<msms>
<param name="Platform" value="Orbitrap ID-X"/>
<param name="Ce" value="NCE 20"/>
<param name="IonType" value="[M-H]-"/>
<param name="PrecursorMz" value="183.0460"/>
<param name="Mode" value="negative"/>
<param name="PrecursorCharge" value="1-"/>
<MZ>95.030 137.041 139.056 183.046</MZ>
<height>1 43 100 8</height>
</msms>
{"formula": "C9H9FO3", "fragments": "139.056 C8H8FO-, 137.041 C8H6FO-", "rdbe": "5", "smiles": "CC(O)(C(=O)O)c1cccc(F)c1", "name": "2-(3-fluorophenyl)-2-hydroxypropanoic acid"}
